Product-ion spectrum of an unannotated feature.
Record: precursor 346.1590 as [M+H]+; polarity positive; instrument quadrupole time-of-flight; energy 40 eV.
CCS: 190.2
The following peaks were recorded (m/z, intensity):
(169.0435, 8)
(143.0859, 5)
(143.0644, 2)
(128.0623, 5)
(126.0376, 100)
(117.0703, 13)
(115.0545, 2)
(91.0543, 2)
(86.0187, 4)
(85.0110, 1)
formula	C18H23N3O2S
smiles	O1CCC(NC(=O)NCc2nc(C)c(C)s2)CC1c1ccccc1
